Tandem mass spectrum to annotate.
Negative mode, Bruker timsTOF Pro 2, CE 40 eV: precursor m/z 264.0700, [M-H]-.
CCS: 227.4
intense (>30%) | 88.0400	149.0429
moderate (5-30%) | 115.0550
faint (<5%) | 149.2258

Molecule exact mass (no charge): 265.0773. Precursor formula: C13H14NO3S-. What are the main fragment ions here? 149.0429 C9H9S-, 115.0550 C9H7-, 88.0400 C3H6NO2-. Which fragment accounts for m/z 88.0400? C3H6NO2-. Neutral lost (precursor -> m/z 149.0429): C4H5NO3. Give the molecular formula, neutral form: C13H15NO3S. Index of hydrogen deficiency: 7. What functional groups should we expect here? carboxylic acid; amide; thioether; benzene ring. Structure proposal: O=C(O)CCNC(=O)C1SCCc2ccccc21. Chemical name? 3-[(3,4-dihydro-1H-2-benzothiopyran-1-yl)formamido]propanoic acid.
